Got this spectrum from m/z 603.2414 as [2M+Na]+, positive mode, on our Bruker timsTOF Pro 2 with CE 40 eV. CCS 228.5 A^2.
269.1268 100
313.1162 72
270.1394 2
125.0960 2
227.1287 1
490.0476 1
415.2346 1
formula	C15H18N2O4
fragments	313.1162 C15H18N2NaO4+, 269.1268 C14H18N2NaO2+
smiles	OC(=O)c1cc(C(=O)N(CC2CCOC2)C2CC2)ccn1
